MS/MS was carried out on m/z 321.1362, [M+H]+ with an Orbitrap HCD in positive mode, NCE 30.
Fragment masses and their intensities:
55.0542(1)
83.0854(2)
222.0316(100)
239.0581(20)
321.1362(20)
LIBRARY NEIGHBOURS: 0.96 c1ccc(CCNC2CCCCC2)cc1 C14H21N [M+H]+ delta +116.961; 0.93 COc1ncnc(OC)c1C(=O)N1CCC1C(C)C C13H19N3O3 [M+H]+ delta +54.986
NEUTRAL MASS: 320.1292
FORMULA: C17H21ClN2O2
FRAGMENTS: 239.0581 C11H12ClN2O2+, 222.0316 C11H9ClNO2+
RDBE: 8
SMILES: O=C(NC1CCCCC1)c1cc(NC(=O)C2CC2)ccc1Cl
